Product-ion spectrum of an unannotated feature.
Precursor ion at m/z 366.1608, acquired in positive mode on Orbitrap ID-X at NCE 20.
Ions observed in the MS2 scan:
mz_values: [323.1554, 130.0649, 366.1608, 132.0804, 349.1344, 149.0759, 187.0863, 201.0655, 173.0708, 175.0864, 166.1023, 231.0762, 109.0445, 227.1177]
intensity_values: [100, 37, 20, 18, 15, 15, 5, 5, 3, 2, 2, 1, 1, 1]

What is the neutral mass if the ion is [M+H]+? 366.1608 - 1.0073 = 365.1535 Da.
Of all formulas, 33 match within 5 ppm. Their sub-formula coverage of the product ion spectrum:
C11H18F3N9O2 -0.1 ppm, 93%
C21H20FN3O2 -1.2 ppm, 99%
C12H22F2N7O2P -1.5 ppm, 93%
C22H24NO2P -2.6 ppm, 83%
C23H24ClNO -3.1 ppm, 83%
Highest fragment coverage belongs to C21H20FN3O2, which deviates by -1.2 ppm and has RDBE 13.
Fragment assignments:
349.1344 C21H18FN2O2+, loss of ammonia (H3N)
323.1554 C20H20FN2O+, loss of isocyanic acid (CHNO)
149.0759 C10H10F+, loss of C11H11N3O2
132.0804 C9H10N+, loss of C12H11FN2O2
130.0649 C9H8N+, loss of C12H13FN2O2; indolylmethyl (quinolinium)
Possible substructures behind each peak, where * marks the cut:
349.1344 *C(=O)c1cn(CC(=O)N2CCCC2c2ccc(F)cc2)c2ccccc12
323.1554 *c1cn(CC(=O)N2CCCC2c2ccc(F)cc2)c2ccccc12
149.0759 *CCCC(*)c1ccc(F)cc1
132.0804 *Cn1cc(*)c2ccccc21
The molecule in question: 1-{2-[2-(4-fluorophenyl)pyrrolidin-1-yl]-2-oxoethyl}-1H-indole-3-carboxamide (C21H20FN3O2), SMILES c1cccc2c1c(C(N)=O)cn2CC(=O)N1CCCC1c1ccc(F)cc1.
